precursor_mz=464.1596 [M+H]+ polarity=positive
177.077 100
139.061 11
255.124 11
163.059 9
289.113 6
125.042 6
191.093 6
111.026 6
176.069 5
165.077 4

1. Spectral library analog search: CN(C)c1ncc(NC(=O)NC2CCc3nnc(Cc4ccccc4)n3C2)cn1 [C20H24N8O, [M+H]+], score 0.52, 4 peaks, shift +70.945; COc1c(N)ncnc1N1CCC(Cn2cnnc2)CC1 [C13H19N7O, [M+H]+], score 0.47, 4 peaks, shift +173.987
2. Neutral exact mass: 463.1526
3. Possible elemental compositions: C20H25N5O6S (-0.5 ppm), C19H31FN3O3PS2 (-1.1 ppm), C13H19F6N9O3 (+1.8 ppm), C15H20F3N9O5 (-3.5 ppm); 128 CHNOPSFCl formulas within 5 ppm
4. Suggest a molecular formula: C20H25N5O6S
5. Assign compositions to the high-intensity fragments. 289.113 C14H17N4OS+, 191.093 C9H11N4O+, 177.077 C8H9N4O+, 176.069 C8H8N4O+, 165.077 C7H9N4O+, 139.061 C5H7N4O+, 125.042 C7H9S+, 111.026 C6H7S+
6. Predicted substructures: carboxylic acid; amide; thiophene; pyrimidine
7. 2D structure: Cc1cc(C(=O)NC(CCC(=O)O)C(=O)O)sc1CCC1CNc2[nH]c(N)nc(=O)c2C1
8. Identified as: Pelitrexol
9. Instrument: Orbitrap ID-X
10. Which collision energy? 60% (normalized)
